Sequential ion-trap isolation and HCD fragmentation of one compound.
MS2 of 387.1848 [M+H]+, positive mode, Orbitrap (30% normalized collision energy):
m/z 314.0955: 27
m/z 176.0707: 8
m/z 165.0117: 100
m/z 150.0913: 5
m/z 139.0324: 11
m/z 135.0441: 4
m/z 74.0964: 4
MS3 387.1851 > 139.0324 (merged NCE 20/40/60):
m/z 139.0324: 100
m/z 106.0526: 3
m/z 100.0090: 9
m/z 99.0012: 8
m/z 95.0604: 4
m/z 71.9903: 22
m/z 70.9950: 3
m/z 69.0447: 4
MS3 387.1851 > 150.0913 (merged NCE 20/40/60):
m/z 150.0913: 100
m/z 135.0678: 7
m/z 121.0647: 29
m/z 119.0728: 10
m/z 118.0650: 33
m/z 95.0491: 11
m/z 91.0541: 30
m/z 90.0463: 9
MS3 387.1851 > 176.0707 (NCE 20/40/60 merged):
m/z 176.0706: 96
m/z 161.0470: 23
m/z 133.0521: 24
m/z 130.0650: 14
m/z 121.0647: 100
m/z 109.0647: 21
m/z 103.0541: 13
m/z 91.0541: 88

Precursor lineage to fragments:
C20H27N4O2S+ -(C14H20N2O2)-> C6H7N2S+
C20H27N4O2S+ -(C11H15N3OS)-> C9H12NO+
C20H27N4O2S+ -(C10H17N3S)-> C10H10NO2+
Q: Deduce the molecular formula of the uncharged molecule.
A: C20H26N4O2S
Q: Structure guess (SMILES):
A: CCN(CC)C(CNC(=O)c1sc2nccn2c1C)c1cccc(OC)c1
